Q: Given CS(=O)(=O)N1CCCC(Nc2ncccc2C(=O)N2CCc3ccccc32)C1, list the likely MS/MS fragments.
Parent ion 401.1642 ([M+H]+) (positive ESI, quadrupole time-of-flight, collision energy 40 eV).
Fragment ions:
{84.0814, 197} = C5H10N+, {108.0120, 53} = C2H6NO2S+, {132.0599, 47}, {146.0742, 57}, {147.0802, 90}, {158.0840, 78} = C10H10N2+, {159.0920, 108} = C10H11N2+, {160.0635, 113} = C9H8N2O+, {162.0588, 211} = C6H12NO2S+, {173.0713, 264} = C10H9N2O+, {174.0826, 262}, {175.1030, 319}, {184.0872, 294} = C11H10N3+, {185.0949, 780}, {187.0890, 196}, {202.0978, 920} = C11H12N3O+, {203.1055, 999}, {204.1129, 596} = C11H14N3O+, {264.0803, 475} = C12H14N3O2S+, {282.0909, 849} = C12H16N3O3S+
